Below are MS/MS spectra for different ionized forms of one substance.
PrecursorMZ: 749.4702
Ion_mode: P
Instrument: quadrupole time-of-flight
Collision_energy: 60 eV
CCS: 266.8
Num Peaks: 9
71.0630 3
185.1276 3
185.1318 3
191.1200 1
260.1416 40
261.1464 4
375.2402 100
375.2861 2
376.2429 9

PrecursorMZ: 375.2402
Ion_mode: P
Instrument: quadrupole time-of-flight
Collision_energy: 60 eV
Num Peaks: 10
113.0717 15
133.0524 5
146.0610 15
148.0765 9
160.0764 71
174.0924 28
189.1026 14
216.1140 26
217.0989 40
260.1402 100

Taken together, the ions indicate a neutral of 374.2315 from 749.4702 as [2M+H]+; 374.2329 from 375.2402 as [M+H]+.
1. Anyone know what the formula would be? C20H30N4O3
2. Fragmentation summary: from the [2M+H]+ precursor, 375.2402 C20H31N4O3+
3. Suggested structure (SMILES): CC1(C)COCCN1CCNC(=O)N1CC2CC(C1)c1cccc(=O)n1C2
